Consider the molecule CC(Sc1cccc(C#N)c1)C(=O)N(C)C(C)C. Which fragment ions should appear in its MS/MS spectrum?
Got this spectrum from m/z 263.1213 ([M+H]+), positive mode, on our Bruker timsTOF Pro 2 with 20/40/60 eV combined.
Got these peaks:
<pre>
MZ: 72.0818 intensity: 4 ann: C4H10N+
MZ: 74.0972 intensity: 19 ann: C4H12N+
MZ: 90.0346 intensity: 6
MZ: 91.0550 intensity: 5
MZ: 100.1127 intensity: 6 ann: C6H14N+
MZ: 114.0919 intensity: 9 ann: C6H12NO+
MZ: 128.0503 intensity: 6
MZ: 129.0573 intensity: 4
MZ: 129.1151 intensity: 6 ann: C7H15NO+
MZ: 130.0654 intensity: 5
MZ: 134.0068 intensity: 42 ann: C7H4NS+
MZ: 135.0233 intensity: 13
MZ: 160.0222 intensity: 8 ann: C9H6NS+
MZ: 162.0377 intensity: 100 ann: C9H8NS+
MZ: 221.0747 intensity: 17 ann: C11H13N2OS+
MZ: 263.1217 intensity: 15 ann: C14H19N2OS+
</pre>
